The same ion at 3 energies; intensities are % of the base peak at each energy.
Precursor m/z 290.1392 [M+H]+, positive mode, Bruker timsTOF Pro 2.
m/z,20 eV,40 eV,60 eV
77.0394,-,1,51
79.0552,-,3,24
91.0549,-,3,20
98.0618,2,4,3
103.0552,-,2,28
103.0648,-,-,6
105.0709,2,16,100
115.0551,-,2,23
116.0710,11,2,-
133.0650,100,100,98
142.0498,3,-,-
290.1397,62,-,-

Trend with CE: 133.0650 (C9H9O+) dominant early, 105.0709 (C8H9+) dominant late.
MS2 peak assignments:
133.0650 C9H9O+, 116.0710 C5H10NO2+, 115.0551 C9H7+, 105.0709 C8H9+, 103.0552 C8H7+, 91.0549 C7H7+, 79.0552 C6H7+, 77.0394 C6H5+
Which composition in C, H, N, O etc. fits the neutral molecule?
C16H19NO4
Proposed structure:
O=C(O)C1CCN(C(=O)CC2OCCc3ccccc32)C1
Compound:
1-[2-(3,4-dihydro-1H-2-benzopyran-1-yl)acetyl]pyrrolidine-3-carboxylic acid
